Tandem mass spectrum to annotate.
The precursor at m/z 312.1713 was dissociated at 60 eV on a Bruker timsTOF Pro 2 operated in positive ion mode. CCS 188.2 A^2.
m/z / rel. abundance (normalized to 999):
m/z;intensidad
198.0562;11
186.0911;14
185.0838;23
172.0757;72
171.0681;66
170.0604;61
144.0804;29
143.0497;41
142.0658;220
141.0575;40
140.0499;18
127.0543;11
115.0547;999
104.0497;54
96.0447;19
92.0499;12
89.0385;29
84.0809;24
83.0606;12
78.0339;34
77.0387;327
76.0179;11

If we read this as [M+H]+, the neutral should be 312.1713 - 1.0073 = 311.1640 Da.
Q: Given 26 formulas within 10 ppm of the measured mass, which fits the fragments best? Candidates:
C11H21N9S -0.1 ppm, 74%
C18H21N3O2 +2.1 ppm, 88%
C13H22ClN7 +4.8 ppm, 80%
C11H18FN9O +7.0 ppm, 85%
C13H19F2N7 -9.6 ppm, 74%
Scoring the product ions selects C18H21N3O2 (mass error +2.1 ppm, RDBE 10).
Product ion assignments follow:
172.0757 C11H10NO+, loss of C7H12N2O
171.0681 C11H9NO+, loss of C7H13N2O
170.0604 C11H8NO+, loss of C7H14N2O
142.0658 C10H8N+, loss of C8H14N2O2
141.0575 C10H7N+, loss of C8H15N2O2
78.0339 C5H4N+, loss of C13H18N2O2
77.0387 C6H5+, loss of C12H17N3O2; phenyl
Fragment-to-structure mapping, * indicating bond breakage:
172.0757 *c1ccnc(Oc2ccccc2)c1
171.0681 *c1ccnc(Oc2ccccc2)c1
170.0604 *c1ccnc(Oc2ccccc2)c1
78.0339 *c1ccnc(*)c1
Output: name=1-ethyl-4-(2-phenoxypyridine-4-carbonyl)piperazine; formula=C18H21N3O2; smiles=CCN1CCN(C(=O)c2ccnc(Oc3ccccc3)c2)CC1
